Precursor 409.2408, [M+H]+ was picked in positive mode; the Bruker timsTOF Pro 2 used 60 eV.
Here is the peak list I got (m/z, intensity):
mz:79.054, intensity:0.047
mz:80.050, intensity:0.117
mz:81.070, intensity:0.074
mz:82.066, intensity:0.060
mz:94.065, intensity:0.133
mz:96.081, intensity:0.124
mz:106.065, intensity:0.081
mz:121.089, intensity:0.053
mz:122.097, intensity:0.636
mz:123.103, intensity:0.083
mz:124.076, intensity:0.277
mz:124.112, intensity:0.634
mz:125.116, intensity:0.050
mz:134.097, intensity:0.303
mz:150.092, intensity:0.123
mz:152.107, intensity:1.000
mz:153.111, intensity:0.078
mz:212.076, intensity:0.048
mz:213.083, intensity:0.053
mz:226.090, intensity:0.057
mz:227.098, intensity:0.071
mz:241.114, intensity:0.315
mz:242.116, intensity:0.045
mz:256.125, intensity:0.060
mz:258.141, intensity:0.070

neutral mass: 408.2325
fragments: 241.114 C15H14FN2+; 152.107 C9H14NO+; 134.097 C9H12N+; 124.112 C8H14N+; 124.076 C7H10NO+; 122.097 C8H12N+; 96.081 C6H10N+; 94.065 C6H8N+
formula: C24H29FN4O
groups: amide; tertiary amine; benzene ring; piperidine; pyrrolidine; pyrimidine; aryl fluoride
smiles: C1(c2nccc(-c3ccc(F)cc3)n2)CCN(C(=O)C2CC3CCCCN3C2)CC1
